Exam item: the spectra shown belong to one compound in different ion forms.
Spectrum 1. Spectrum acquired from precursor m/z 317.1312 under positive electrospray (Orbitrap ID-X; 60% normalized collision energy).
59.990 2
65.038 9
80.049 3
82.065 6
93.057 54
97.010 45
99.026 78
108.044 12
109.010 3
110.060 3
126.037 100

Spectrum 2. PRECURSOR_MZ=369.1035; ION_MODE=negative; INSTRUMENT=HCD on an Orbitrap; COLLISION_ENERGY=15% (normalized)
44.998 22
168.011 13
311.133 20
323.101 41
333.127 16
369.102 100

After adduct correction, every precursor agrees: 334.1345 from 317.1312 as [M+H-H2O]+; 334.1341 from 369.1035 as [M+Cl]-.
- Neutral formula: C17H22N2O3S
- Assigned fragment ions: from the [M+Cl]- precursor, 333.127 C17H21N2O3S-, 168.011 C7H6NO2S-
- Candidate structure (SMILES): c1cc(OCCCC)ccc1NC(=O)NCC(O)c1cccs1
